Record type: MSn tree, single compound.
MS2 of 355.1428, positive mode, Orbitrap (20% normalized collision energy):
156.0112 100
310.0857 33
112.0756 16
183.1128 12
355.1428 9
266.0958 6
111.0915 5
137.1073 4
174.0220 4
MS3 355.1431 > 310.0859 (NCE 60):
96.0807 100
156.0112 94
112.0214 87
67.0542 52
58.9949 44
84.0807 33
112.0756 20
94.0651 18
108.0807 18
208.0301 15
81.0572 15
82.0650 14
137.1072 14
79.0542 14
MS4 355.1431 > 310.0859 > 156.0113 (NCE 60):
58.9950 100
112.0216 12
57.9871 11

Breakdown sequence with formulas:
C15H23N4O4S+ -(C2H7N)-> C13H16N3O4S+ -(C7H10N2O2)-> C6H6NO2S+
adduct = [M+H]+
formula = C15H22N4O4S
smiles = CC(NC(=O)C1CCN(C(=O)N(C)C)CC1)c1ncc(C(=O)O)s1
